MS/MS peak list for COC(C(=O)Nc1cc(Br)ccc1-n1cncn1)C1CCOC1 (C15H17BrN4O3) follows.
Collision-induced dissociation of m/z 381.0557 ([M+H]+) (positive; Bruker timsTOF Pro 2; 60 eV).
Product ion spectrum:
85.0644 100
118.0541 40
133.0634 16
153.0365 12
159.0440 14
168.0687 39
170.0715 12
180.0578 19
260.9720 12
298.9926 17
CCS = 174.5
